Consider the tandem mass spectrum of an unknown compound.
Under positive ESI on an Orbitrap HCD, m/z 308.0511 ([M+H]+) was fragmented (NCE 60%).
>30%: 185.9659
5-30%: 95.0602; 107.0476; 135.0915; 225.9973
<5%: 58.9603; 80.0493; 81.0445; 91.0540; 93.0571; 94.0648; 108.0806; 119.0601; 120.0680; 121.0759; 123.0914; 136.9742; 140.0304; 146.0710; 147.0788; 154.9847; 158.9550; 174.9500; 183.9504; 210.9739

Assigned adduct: [M+H]+. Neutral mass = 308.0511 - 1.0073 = 307.0438 Da.
The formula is C12H14BrN5 (+1.8 ppm, RDBE 8).
The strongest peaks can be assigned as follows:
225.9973 C8H9BrN3+, loss of C4H6N2
185.9659 C5H5BrN3+, loss of C7H10N2
158.9550 C4H4BrN2+, loss of C8H11N3
135.0915 C8H11N2+, loss of C4H4BrN3
107.0476 C5H5N3+, loss of C7H10BrN2
95.0602 C5H7N2+, loss of C7H8BrN3
Explained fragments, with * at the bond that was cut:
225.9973 *CC1CN(c2ncc(Br)cn2)C1
158.9550 *c1ncc(Br)cn1
135.0915 *CC(C*)Cn1cc(C)cn1
95.0602 *Cn1cc(C)cn1
The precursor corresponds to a C12H14BrN5 species with structure c1c(C)cnn1CC1CN(c2ncc(Br)cn2)C1.
